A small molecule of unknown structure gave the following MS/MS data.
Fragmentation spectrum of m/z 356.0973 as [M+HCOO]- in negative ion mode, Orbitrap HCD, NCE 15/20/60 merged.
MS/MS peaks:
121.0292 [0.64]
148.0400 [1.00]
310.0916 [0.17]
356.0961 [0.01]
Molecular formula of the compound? C14H17NO7. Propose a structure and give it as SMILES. N#CCc1ccc(O)cc1OC1OC(CO)C(O)C(O)C1O. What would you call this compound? Ehretioside B.
